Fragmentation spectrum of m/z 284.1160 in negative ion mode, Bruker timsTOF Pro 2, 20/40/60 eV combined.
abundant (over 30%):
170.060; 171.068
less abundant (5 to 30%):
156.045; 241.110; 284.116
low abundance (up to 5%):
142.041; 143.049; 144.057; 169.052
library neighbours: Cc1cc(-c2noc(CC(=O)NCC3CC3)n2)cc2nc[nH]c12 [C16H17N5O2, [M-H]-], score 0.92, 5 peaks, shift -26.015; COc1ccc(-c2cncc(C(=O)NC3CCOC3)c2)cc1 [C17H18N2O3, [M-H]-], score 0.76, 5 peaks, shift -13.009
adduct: [M-H]-
formula: C14H15N5O2
precursor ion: C14H14N5O2-
rdbe: 10
name: 2-methyl-2-[3-(7-methyl-1H-1,3-benzodiazol-5-yl)-1,2,4-oxadiazol-5-yl]propanamide
smiles: Cc1cc(-c2noc(C(C)(C)C(N)=O)n2)cc2nc[nH]c12
